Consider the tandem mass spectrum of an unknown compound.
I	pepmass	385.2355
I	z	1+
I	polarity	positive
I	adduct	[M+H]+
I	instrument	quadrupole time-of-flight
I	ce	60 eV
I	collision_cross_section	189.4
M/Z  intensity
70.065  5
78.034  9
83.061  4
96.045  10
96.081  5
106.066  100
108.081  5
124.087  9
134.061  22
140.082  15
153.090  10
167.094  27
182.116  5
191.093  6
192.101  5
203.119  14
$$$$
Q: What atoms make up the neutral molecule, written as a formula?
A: C20H28N6O2
Q: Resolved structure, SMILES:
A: CC(C(=O)N1CCC(N(C)Cc2cc(=O)[nH]c(N(C)C)n2)C1)c1cccnc1
